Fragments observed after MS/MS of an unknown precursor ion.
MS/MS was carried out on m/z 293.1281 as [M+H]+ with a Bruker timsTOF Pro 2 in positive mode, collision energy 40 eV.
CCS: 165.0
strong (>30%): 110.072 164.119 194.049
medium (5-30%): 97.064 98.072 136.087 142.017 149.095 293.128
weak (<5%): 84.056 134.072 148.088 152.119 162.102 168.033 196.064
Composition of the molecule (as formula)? C13H17ClN6
Structure, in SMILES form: c1nc(N2CCC(Cc3nncn3C)CC2)ncc1Cl
